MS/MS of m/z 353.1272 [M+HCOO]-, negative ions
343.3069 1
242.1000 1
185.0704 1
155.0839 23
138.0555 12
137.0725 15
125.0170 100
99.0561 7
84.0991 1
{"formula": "C16H21ClN2O2", "precursor_ion": "C17H22ClN2O4-", "smiles": "CC(Cc1ccccc1Cl)NC(=O)CNC(=O)C1CC1C", "name": "N-[1-(2-chlorophenyl)propan-2-yl]-2-[(2-methylcyclopropyl)formamido]acetamide", "instrument": "Bruker timsTOF Pro 2", "collision_energy": "60 eV", "ccs": "180.6"}
